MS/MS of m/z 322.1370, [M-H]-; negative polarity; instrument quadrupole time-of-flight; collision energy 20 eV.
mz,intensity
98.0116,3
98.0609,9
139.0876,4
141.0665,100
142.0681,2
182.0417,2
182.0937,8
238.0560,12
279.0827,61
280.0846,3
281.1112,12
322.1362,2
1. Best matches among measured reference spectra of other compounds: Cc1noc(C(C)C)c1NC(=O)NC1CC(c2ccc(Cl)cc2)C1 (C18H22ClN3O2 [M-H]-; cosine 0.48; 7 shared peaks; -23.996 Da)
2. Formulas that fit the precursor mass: C16H19F2N3O2 (-0.8 ppm), C11H19F6N3O (+3.2 ppm), C9H16F3N9O (+4.0 ppm); 36 CHNOPSFCl formulas within 10 ppm
3. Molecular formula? C16H19F2N3O2
4. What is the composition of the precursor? C16H18F2N3O2-
5. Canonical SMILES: CC(C)c1onc(C)c1NC(=O)NCCc1cc(F)cc(F)c1
